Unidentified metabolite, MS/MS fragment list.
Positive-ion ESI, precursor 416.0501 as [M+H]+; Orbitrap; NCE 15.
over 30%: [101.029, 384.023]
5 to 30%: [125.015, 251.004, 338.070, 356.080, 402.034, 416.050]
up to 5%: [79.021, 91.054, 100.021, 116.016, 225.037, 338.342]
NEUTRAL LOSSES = CH4O (methanol) to 384.023
FORMULA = C16H18ClN3O4S2
SMILES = COC(=O)c1cn(Cc2ccc(Cl)cc2)nc1S(=O)(=O)N1CCSCC1
